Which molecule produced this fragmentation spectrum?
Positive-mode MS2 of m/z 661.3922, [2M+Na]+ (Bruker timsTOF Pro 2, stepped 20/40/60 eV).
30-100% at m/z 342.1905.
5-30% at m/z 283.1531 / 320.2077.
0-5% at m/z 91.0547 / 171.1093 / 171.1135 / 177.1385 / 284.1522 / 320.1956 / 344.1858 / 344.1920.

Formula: C16H25N5O2
Smiles: NC(=O)CC1(O)CCCN(Cc2nnc(C3CC3)n2C2CC2)C1
Name: 2-{1-[(4,5-dicyclopropyl-4H-1,2,4-triazol-3-yl)methyl]-3-hydroxypiperidin-3-yl}acetamide
